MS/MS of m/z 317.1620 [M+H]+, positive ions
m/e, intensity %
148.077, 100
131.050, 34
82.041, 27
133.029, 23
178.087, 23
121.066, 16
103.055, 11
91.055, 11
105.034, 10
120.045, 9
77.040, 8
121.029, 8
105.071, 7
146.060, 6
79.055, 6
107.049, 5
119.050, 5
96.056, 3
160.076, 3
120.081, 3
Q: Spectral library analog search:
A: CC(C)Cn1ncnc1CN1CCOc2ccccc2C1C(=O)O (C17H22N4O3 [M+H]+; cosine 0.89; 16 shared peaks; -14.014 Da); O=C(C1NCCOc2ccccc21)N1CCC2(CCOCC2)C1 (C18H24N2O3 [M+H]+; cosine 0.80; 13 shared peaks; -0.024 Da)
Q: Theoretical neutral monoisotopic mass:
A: 316.1535
Q: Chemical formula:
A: C16H20N4O3
Q: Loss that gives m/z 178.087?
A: C6H9N3O
Q: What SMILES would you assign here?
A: CC(C)n1ncnc1CN1CCOc2ccccc2C1C(=O)O
Q: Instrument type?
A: Bruker timsTOF Pro 2
Q: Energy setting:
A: 60 eV
Q: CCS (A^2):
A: 172.1
